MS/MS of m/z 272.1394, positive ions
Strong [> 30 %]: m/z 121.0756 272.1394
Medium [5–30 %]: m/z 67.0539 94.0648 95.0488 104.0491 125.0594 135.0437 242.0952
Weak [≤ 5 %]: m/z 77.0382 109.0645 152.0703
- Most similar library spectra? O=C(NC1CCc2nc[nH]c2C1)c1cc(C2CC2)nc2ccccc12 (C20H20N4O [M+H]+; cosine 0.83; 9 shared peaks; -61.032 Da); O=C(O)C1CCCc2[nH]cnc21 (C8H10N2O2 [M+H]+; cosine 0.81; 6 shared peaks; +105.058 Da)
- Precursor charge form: [M+H]+
- Give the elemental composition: C15H17N3O2
- Loss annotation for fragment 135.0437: C7H11N3
- What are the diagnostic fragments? 135.0437 = methylenedioxybenzyl or methoxybenzoyl; 77.0382 = phenyl
- Canonical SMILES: COc1cccc(C(=O)NC2CCc3nc[nH]c3C2)c1
- MS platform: Orbitrap ID-X
- Energy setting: NCE 15/20/30/60 merged
